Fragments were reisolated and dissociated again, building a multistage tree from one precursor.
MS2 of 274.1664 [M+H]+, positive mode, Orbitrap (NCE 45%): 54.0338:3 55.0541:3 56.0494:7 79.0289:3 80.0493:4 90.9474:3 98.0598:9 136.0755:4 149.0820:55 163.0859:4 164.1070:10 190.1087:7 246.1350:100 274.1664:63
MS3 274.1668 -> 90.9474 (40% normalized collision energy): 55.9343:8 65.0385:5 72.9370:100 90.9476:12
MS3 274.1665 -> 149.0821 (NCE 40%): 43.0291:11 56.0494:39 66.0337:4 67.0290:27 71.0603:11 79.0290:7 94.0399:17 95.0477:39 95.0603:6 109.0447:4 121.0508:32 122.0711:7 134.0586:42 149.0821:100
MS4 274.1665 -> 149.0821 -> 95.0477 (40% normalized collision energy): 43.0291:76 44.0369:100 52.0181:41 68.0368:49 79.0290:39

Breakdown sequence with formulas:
C14H20N5O+ -(C7H11NO)-> C7H9N4+
Formula	C14H19N5O
Smiles	CCc1nnc2ccc(N3CCOC4(CCC4)C3)nn12
